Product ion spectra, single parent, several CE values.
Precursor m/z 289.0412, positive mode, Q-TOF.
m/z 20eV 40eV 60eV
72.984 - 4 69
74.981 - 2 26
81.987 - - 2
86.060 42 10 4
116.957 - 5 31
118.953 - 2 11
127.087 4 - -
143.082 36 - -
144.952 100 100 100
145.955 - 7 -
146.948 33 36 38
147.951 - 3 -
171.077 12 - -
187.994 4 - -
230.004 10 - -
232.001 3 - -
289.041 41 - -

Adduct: [M+H]+
Fragments: 230.004 C9H9ClNO2S+, 171.077 C7H11N2O3+, 144.952 C5H2ClOS+, 143.082 C6H11N2O2+, 116.957 C4H2ClS+, 86.060 C4H8NO+
Formula: C11H13ClN2O3S
Smiles: C1C(C(=O)NC)OCCN1C(=O)c1ccc(Cl)s1
